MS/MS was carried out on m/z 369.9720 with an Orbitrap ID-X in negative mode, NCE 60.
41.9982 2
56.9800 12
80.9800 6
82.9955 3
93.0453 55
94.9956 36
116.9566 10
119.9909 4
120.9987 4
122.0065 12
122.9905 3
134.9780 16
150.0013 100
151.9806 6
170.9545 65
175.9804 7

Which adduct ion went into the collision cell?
[M-H]-
Best-fit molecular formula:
C13H10ClN3O4S2
Label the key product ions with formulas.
150.0013 C7H4NOS-, 116.9566 C4H2ClS-, 93.0453 C5H5N2-
Which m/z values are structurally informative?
41.9982 = cyanate
Which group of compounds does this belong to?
Carboxylic acids and derivatives / Amino acids, peptides, and analogues
Record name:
Lornoxicam
Identify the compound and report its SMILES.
CN1C(C(=O)Nc2ccccn2)=C(O)c2sc(Cl)cc2S1(=O)=O
